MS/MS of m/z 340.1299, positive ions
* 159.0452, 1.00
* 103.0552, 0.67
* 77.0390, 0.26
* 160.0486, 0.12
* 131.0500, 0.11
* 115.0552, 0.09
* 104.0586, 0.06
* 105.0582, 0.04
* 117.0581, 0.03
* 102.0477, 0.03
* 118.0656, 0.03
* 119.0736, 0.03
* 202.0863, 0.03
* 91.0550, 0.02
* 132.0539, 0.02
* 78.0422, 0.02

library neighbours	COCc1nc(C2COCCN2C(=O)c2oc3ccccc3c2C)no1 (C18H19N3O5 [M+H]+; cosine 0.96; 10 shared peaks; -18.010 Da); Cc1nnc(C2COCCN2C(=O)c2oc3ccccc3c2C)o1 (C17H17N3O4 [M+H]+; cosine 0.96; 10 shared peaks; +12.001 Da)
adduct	[M+H]+
neutral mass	339.1219
candidate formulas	C18H17N3O4 (+2.1 ppm), C21H16F3N (-2.5 ppm), C14H23ClFNO5 (-6.7 ppm), C13H23F2N3OS2 (-7.2 ppm), C23H17NO2 (-9.7 ppm); 60 CHNOPSFCl formulas within 10 ppm
formula	C18H17N3O4
precursor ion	C18H18N3O4+
fragments	159.0452 C10H7O2+; 131.0500 C9H7O+; 115.0552 C9H7+; 103.0552 C8H7+; 77.0390 C6H5+
diagnostic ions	77.0390 = phenyl
rdbe	12
name	3-methyl-N-{2-[(4-nitrophenyl)amino]ethyl}-1-benzofuran-2-carboxamide
smiles	Cc1c(C(=O)NCCNc2ccc([N+](=O)[O-])cc2)oc2ccccc12
instrument	Bruker timsTOF Pro 2
collision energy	60 eV
ccs	187.9
